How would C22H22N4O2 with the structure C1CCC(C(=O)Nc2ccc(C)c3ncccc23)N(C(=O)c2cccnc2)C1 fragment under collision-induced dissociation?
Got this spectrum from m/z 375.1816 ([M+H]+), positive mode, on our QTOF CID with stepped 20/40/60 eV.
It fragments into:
78.0340 196
84.0810 44
106.0292 657
144.0679 22
157.0765 33
158.0842 98
159.0922 502
160.0763 47
185.0716 33
189.1029 319
217.0977 169
264.1137 368
375.1823 999
